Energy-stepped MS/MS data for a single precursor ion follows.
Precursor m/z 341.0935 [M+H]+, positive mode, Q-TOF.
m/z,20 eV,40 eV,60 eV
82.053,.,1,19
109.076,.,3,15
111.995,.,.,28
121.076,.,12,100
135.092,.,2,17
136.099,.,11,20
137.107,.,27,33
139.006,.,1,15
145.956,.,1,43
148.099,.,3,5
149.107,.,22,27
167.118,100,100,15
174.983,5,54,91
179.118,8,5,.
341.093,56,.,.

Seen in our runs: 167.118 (C9H15N2O+) tops the low-energy scan, 121.076 (C7H9N2+) tops the high-energy scan.
1. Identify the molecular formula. C15H18Cl2N4O
2. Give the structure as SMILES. CCn1ccnc1C1OCCC1CNc1ncc(Cl)cc1Cl
3. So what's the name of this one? 3,5-dichloro-N-{[(2R,3S)-2-(1-ethyl-1H-imidazol-2-yl)oxolan-3-yl]methyl}pyridin-2-amine
